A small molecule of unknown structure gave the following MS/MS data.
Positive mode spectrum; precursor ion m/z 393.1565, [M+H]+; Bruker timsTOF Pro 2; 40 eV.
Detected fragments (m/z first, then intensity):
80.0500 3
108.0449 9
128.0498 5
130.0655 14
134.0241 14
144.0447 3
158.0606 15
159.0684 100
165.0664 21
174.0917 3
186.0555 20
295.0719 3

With [M+H]+ as the ion type, we get M = 393.1565 - 1.0073 = 392.1492.
Got 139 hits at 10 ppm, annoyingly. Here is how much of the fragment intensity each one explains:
C14H20N10O2S +0.2 ppm, 100%
C16H23F3N4O2S -0.4 ppm, 100%
C18H21FN4O5 -1.0 ppm, 98%
C12H22FN8O4P +1.7 ppm, 100%
C21H20N4O4 +2.0 ppm, 100%
Candidate C21H20N4O4 preferred (+2.0 ppm, RDBE 14); candidates such as C14H20N10O2S achieve the same coverage only with more heteroatom kinds.
How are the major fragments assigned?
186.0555 C11H8NO2+, loss of C10H13N3O2
165.0664 C8H9N2O2+, loss of C13H12N2O2
158.0606 C10H8NO+, loss of C11H13N3O3
134.0241 C7H4NO2+, loss of C14H17N3O2
130.0655 C9H8N+, loss of C12H13N3O4
128.0498 C9H6N+, loss of C12H15N3O4
108.0449 C6H6NO+, loss of C15H15N3O3
Top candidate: 5-[2-(2-methoxyquinoline-4-carbonyl)-2-azabicyclo[2.1.1]hexan-5-yl]-N-methyl-1,3-oxazole-4-carboxamide, C21H20N4O4, SMILES CNC(=O)c1ncoc1C1C2CC1N(C(=O)c1cc(OC)nc3ccccc13)C2
